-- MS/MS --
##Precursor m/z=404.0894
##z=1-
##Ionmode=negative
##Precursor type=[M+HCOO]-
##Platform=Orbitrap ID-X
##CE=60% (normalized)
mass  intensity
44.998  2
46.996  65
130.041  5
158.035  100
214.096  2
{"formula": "C15H16F3N3O2S", "groups": "amide; thioether; benzene ring; trifluoromethyl", "smiles": "FC(F)(F)c1nc(-c2ccc(NC(=O)C(C)(C)CSC)cc2)no1"}
